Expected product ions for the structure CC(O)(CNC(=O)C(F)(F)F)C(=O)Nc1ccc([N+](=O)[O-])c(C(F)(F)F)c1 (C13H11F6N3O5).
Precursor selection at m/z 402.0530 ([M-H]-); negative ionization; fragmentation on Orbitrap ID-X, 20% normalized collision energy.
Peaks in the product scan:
mass=168.0277, height=10 (C5H5F3NO2-)
mass=196.0223, height=8 (C6H5F3NO3-)
mass=205.0227, height=22 (C7H4F3N2O2-)
mass=402.0513, height=100 (C13H10F6N3O5-)
